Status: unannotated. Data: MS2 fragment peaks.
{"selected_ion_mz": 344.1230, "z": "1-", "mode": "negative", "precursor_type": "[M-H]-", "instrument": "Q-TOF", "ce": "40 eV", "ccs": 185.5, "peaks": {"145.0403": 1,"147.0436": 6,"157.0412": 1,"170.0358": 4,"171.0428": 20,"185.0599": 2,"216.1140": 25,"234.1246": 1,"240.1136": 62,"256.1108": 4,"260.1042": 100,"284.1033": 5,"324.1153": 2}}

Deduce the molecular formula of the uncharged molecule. C15H18F3N3O3. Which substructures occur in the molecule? carboxylic acid, amide, aniline nitrogen, pyridine, piperidine, trifluoromethyl. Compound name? 6-{3-[(3,3,3-trifluoropropanamido)methyl]piperidin-1-yl}pyridine-2-carboxylic acid. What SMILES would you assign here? FC(F)(F)CC(=O)NCC1CCCN(c2cccc(C(=O)O)n2)C1.
